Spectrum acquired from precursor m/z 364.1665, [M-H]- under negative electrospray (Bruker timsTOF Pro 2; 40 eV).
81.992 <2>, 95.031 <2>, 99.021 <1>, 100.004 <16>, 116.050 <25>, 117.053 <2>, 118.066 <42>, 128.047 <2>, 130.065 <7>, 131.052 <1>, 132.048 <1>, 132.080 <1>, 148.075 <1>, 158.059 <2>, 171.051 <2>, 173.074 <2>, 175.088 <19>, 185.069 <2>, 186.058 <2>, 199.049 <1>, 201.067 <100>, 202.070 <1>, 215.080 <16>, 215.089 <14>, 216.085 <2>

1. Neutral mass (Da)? 365.1739
2. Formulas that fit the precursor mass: C21H23N3O3 (-0.5 ppm), C17H27F3NO2P (+1.7 ppm), C18H24FN3O4 (-3.6 ppm), C19H28NO4P (-5.0 ppm), C21H23F4N (-7.9 ppm); 56 CHNOPSFCl formulas within 10 ppm
3. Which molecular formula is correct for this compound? C21H23N3O3
4. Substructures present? amide; alcohol; urea; benzene ring
5. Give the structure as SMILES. O=C(NCC(=O)N1CC(CO)c2ccccc21)N1CCc2ccccc2C1
